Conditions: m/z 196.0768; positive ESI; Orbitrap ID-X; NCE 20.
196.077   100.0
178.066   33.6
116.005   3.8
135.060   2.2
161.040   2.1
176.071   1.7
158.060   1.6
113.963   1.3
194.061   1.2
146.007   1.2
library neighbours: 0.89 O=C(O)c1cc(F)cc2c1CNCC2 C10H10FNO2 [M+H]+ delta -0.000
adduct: [M+H]+
neutral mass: 195.0696
formula: C10H10FNO2
fragments: 178.066 C10H9FNO+
groups: carboxylic acid, secondary amine, benzene ring, aryl fluoride
smiles: C1NCCc2c(F)ccc(C(=O)O)c21
